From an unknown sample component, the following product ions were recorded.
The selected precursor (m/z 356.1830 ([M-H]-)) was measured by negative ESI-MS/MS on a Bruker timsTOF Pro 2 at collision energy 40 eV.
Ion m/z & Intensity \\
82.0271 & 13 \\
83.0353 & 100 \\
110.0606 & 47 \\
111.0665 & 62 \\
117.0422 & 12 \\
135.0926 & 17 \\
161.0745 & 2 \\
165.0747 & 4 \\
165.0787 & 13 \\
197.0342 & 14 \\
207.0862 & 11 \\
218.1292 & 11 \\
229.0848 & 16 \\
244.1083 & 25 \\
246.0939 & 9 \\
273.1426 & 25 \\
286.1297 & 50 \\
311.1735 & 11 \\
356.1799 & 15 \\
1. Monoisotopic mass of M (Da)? 357.1913
2. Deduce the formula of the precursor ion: C17H22N7O2-
3. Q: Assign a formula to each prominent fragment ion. 286.1297 C14H16N5O2-, 111.0665 C4H7N4-, 83.0353 C2H3N4-
4. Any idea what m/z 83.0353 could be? C2H3N4-
5. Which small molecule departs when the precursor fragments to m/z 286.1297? C3H6N2
6. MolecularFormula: C17H23N7O2
7. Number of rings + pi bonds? 10
8. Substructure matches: amide; lactam; imidazole
9. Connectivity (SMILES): C1(=O)CCC(C(=O)Nc2nncn2CC)C(c2nccn2C)N1C1CC1
